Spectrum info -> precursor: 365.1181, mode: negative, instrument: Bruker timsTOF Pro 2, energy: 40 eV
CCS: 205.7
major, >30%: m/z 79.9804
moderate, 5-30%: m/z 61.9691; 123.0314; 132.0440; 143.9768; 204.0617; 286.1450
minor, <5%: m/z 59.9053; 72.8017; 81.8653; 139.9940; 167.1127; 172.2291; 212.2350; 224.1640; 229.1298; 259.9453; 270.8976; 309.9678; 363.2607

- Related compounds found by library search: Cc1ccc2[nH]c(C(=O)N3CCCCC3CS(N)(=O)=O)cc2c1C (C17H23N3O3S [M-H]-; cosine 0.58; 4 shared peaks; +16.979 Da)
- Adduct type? [M-H]-
- Formulas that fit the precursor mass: C17H22N2O5S (+1.2 ppm), C11H24F2N2O7S (-5.1 ppm), C17H29Cl2O2P (-7.8 ppm); 113 CHNOPSFCl formulas within 10 ppm
- what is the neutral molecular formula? C17H22N2O5S
- Label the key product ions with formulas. 286.1450 C17H20NO3-, 143.9768 C4H2NO3S-, 132.0440 C8H6NO-, 79.9804 H2NO2S-, 61.9691 NOS-
- Connectivity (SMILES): C(CC)Oc1ccc(CNC(=O)c2cc(S(N)(=O)=O)oc2C)c(C)c1
